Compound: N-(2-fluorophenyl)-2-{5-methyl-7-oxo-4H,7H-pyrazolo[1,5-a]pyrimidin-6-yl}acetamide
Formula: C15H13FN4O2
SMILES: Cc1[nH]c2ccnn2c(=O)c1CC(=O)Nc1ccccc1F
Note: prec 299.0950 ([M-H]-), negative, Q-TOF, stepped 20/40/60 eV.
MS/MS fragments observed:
tall [30-100%]	160.0517, 188.0469, 299.0957
medium [5-30%]	90.0339, 110.0402, 132.0448, 162.0670
short [0-5%]	106.0399, 108.0197, 118.0291, 131.0373, 132.0562
Collision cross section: 167.7
